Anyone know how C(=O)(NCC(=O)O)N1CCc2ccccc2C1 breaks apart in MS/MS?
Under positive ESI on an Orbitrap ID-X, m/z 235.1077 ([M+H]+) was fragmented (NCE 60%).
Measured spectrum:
- 91.054 [90]
- 105.070 [82]
- 115.054 [711]
- 116.049 [133]
- 117.070 [199]
- 133.065 [21]
- 140.049 [123]
- 142.065 [999]
- 145.052 [23]
- 160.076 [454]
